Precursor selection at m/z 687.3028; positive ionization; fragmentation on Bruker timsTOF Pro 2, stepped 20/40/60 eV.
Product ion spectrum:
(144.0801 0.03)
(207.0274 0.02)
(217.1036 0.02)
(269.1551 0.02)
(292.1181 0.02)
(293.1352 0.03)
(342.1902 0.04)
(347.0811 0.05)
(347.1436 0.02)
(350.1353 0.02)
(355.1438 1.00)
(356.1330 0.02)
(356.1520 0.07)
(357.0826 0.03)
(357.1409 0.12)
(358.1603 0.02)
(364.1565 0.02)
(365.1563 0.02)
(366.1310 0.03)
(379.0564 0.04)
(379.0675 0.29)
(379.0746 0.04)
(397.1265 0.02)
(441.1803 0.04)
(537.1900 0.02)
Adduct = [2M+Na]+
Formula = C18H24N2O2S
Smiles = CC(=O)N1CCCc2cc(C(=O)N3CCSC(C)C3C)ccc21
